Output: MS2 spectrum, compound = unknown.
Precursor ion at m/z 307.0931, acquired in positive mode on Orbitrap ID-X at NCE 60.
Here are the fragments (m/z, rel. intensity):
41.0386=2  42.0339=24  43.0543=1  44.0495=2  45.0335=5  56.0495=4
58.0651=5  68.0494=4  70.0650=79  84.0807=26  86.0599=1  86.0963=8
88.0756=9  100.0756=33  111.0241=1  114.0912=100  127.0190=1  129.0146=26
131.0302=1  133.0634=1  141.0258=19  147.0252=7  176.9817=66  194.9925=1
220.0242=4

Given [M+H]+, one obtains M = 307.0931 - 1.0073 = 306.0858 Da.
Formula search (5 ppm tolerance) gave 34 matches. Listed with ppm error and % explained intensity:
C15H18N2OS2 -0.8 ppm, 77%
C14H14N2O6 +2.1 ppm, 93%
C12H16F2N2O3S +2.8 ppm, 100%
C12H19FN2O2S2 -4.5 ppm, 81%
C9H15ClN6O4 +4.9 ppm, 87%
Most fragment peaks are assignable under C12H16F2N2O3S, so it is kept (+2.8 ppm, RDBE 5).
Which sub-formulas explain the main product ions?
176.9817 C6H3F2O2S+, loss of C6H14N2O
114.0912 C6H12NO+, loss of C6H5F2NO2S
100.0756 C5H10NO+, loss of C7H7F2NO2S; methylene-morpholinium
88.0756 C4H10NO+, loss of C8H7F2NO2S
84.0807 C5H10N+, loss of C7H7F2NO3S
70.0650 C4H8N+, loss of C8H9F2NO3S
42.0339 C2H4N+, loss of C10H13F2NO3S
In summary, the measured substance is c1(S(=O)(=O)NCCN2CCOCC2)c(F)cccc1F, of composition C12H16F2N2O3S.
